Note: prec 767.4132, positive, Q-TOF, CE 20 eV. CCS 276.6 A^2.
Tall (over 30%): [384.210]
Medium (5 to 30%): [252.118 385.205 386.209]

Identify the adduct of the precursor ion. [2M+H]+. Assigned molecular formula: C22H29N3OS. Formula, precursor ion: C44H59N6O2S2+. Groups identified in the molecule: urea, benzene ring, piperidine, thiazole. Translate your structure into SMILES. Cc1ccc(C(C)NC(=O)N2CCC(c3nc4c(s3)CCC4)CC2)cc1C.
